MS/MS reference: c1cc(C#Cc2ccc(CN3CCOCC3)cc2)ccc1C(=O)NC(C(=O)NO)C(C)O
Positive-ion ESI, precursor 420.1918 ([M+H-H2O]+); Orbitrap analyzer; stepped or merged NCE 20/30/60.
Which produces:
over 30% | 234.092 [C16H12NO+]
5 to 30% | 190.078 [C15H10+], 333.123 [C20H17N2O3+]
up to 5% | 420.192 [C24H26N3O4+]
